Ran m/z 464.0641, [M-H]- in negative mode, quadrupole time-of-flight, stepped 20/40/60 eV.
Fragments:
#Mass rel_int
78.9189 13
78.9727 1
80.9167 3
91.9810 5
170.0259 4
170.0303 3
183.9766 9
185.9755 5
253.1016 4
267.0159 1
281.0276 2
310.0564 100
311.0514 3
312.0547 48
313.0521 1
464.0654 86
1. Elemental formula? C20H24BrN3O3S
2. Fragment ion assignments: 310.0564 C13H17BrN3O-, 183.9766 C7H7BrN-, 78.9189 Br-
3. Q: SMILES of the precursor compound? Cc1cc(Br)ccc1NC(=O)CN1CCN(S(=O)(=O)Cc2ccccc2)CC1
